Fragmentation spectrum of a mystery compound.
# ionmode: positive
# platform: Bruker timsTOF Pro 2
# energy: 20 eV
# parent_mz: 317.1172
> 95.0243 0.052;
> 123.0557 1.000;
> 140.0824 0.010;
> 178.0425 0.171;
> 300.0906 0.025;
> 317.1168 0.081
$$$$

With [M+H]+ as the ion type, we get M = 317.1172 - 1.0073 = 316.1099.
Formula: C16H17ClN4O, +2.6 ppm, RDBE 10 (one of 60 candidates at 10 ppm).
My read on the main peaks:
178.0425 C10H9ClN+, loss of C6H9N3O
123.0557 C6H7N2O+, loss of C10H11ClN2
95.0243 C4H3N2O+, loss of C12H15ClN2
Identified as CCn1cc(C(=O)NCCc2c[nH]c3ccc(Cl)cc23)cn1 (molecular formula C16H17ClN4O).
